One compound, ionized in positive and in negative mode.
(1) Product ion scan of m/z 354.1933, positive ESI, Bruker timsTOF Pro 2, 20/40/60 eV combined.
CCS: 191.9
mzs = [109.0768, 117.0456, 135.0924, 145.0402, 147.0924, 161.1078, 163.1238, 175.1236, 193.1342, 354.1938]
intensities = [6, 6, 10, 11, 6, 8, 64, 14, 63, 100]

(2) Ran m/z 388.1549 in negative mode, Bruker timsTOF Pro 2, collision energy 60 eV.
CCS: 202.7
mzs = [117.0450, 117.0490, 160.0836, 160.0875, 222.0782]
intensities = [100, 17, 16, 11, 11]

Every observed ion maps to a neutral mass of 353.1860 from 354.1933 as [M+H]+, 353.1855 from 388.1549 as [M+Cl]-.
1. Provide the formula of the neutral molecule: C19H23N5O2
2. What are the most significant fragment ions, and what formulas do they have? from the [M+H]+ precursor, 193.1342 C11H17N2O+; 175.1236 C11H15N2+; 163.1238 C10H15N2+; 145.0402 C8H5N2O+; 135.0924 C8H11N2+
3. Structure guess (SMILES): CCn1ccnc1C(NC(=O)c1ccc2nccn2c1)C1CCOCC1
